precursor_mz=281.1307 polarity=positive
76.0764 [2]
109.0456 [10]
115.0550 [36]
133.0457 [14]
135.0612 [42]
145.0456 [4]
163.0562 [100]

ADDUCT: [M+H]+
FORMULA: C14H17FN2O3
SMILES: c1ccc(F)c2oc(C(C)NC(=O)NCC(C)O)cc12
NAME: 1-[1-(7-fluoro-1-benzofuran-2-yl)ethyl]-3-[(2R)-2-hydroxypropyl]urea
INSTRUMENT: Bruker timsTOF Pro 2
COLLISION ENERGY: 40 eV
